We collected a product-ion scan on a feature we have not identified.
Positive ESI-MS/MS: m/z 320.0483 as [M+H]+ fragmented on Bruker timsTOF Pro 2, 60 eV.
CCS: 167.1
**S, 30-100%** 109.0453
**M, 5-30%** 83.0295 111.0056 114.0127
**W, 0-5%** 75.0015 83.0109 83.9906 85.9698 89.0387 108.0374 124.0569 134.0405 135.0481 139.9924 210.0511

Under [M+H]+, neutral M equals 320.0483 - 1.0073 = 319.0410 Da.
Elemental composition C12H9F4N3OS (+2.4 ppm, RDBE 8), picked from 76 formulas within 10 ppm.
Taking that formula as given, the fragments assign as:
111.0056 C3H2F3O+, loss of C9H8FN3S
109.0453 C7H6F+, loss of C5H4F3N3OS; fluorobenzyl
83.0109 C2H2F3+, loss of C10H8FN3OS
Interpreted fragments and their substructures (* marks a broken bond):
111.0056 *C(=O)CC(F)(F)F
109.0453 *Cc1ccc(F)cc1
83.0109 *CC(F)(F)F
ID: O=C(CC(F)(F)F)Nc1nnc(Cc2ccc(F)cc2)s1  FORMULA: C12H9F4N3OS
